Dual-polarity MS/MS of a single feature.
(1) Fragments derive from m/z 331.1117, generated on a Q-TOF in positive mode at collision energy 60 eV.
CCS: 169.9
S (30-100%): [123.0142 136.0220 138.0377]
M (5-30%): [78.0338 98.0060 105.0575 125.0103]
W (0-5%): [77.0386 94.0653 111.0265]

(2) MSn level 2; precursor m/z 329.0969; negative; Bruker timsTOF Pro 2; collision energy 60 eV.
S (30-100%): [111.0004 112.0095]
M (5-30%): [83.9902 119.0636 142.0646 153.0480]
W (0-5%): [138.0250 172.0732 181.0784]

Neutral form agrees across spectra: 330.1044 from 331.1117 as [M+H]+; 330.1042 from 329.0969 as [M-H]-.
{"formula": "C17H18N2O3S", "fragments": "from the [M+H]+ precursor, 138.0377 C7H8NS+; 136.0220 C7H6NS+; 123.0142 C6H5NS+; 105.0575 C7H7N+; 98.0060 C4H4NS+", "name": "4-(2-{[cyclopropyl(1,3-thiazol-2-yl)methyl]carbamoyl}ethyl)benzoic acid", "smiles": "C(=O)(O)c1ccc(CCC(=O)NC(c2nccs2)C2CC2)cc1"}
